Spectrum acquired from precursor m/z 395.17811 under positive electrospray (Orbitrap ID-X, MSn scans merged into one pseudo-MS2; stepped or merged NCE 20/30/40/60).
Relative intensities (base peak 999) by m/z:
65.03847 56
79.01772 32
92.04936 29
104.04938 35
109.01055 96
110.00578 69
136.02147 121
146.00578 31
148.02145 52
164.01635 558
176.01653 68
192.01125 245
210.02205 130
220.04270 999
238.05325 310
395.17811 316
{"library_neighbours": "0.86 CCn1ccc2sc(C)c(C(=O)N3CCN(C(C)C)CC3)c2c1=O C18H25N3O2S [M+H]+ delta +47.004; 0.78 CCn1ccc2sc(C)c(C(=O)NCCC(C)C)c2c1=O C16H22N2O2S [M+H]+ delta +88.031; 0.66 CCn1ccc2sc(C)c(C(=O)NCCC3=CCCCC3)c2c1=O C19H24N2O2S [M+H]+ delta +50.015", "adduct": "[M+H]+", "candidate_formulas": "C21H28FO4P (-0.2 ppm), C20H24F2N2O4 (+1.1 ppm), C15H27F5N2O2S (-1.3 ppm), C23H26N2O2S (-1.7 ppm), C16H23FN8OS (+2.2 ppm); 53 CHNOPSFCl formulas within 5 ppm", "formula": "C23H26N2O2S", "precursor_ion": "C23H27N2O2S+", "smiles": "CCn1ccc2sc(C)c(C(=O)N3CCC(Cc4ccccc4)CC3)c2c1=O", "name": "3-(4-BENZYLPIPERIDINE-1-CARBONYL)-5-ETHYL-2-METHYL-4H,5H-THIENO[3,2-C]PYRIDIN-4-ONE"}
